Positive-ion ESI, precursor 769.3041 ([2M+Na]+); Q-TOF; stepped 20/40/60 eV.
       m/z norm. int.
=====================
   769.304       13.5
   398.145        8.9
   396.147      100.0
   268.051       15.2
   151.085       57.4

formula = C18H23N5O2S
smiles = CN1CCCN(C(=O)Nc2nnc(C(C)(C)c3ccccc3)s2)CC1=O
name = 4-methyl-3-oxo-N-[5-(2-phenylpropan-2-yl)-1,3,4-thiadiazol-2-yl]-1,4-diazepane-1-carboxamide
